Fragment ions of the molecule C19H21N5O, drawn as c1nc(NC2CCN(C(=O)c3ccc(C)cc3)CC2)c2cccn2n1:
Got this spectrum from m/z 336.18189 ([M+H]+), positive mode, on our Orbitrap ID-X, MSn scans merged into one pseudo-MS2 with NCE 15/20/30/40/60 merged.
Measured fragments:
| Peak m/z | Relative | assignment |
| :--- | :--- | :--- |
| 65.03851 | 29 | C5H5+ |
| 91.05408 | 40 | C7H7+ |
| 109.06456 | 23 |  |
| 119.04898 | 100 | C8H7O+ |
| 119.05980 | 15 |  |
| 202.12268 | 8 | C13H16NO+ |
| 336.18176 | 68 | C19H22N5O+ |
